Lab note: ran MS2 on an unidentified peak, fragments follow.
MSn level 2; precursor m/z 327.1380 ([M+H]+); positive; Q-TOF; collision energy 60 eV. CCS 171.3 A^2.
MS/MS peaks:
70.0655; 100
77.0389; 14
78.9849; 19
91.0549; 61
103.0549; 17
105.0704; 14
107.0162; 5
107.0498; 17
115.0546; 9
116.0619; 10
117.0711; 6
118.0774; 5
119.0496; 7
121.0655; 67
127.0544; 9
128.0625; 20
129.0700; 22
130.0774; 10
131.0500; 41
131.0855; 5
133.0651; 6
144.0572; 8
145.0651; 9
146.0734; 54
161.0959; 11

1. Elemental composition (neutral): C15H22N2O4S
2. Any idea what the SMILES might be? COc1ccc(C2CCCN2C(=O)NCCS(C)(=O)=O)cc1
